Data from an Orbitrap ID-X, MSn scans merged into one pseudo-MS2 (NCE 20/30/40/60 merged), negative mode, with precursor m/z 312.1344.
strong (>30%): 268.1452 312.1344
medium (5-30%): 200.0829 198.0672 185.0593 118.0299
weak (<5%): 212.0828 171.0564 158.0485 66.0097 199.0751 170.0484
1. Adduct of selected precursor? [M-H]-
2. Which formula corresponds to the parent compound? C17H19N3O3
3. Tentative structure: COc1ccc(-c2cc(N3CCCC(C(=O)O)C3)ncn2)cc1
